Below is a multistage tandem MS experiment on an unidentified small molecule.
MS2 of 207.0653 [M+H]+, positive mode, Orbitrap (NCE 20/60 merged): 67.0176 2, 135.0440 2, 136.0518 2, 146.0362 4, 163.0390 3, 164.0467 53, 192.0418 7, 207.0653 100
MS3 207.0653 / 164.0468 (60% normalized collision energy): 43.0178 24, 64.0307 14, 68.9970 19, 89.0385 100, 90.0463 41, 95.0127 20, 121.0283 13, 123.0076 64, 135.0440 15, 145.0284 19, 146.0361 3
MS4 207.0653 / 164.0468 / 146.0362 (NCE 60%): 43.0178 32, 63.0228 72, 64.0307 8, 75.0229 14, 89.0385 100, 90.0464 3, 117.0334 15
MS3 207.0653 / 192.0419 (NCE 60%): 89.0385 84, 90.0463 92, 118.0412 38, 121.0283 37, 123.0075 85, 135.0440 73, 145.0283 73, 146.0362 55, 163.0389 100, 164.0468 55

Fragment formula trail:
C11H11O4+, minus C2H3O gives C9H8O3+, minus H2O gives C9H6O2+
C11H11O4+, minus CH3 gives C10H8O4+
Formula: C11H10O4
Smiles: COc1cc(O)c2c(=O)cc(C)oc2c1
Name: Eugenin
Reported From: Syzygium aromaticum, Harrisonia perforata, Baeckea frutescens and others
